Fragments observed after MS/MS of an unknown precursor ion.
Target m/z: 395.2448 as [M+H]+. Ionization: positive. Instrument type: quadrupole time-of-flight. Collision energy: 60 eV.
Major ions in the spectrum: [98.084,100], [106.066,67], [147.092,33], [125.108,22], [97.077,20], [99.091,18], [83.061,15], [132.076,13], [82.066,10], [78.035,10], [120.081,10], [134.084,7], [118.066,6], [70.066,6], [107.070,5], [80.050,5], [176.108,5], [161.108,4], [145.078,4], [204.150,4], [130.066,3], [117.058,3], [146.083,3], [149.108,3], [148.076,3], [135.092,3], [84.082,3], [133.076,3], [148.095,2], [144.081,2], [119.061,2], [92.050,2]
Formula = C23H30N4O2
Smiles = COc1ccc2c(c1)CCCN2C(=O)CN1CCN(C(C)c2ccccn2)CC1
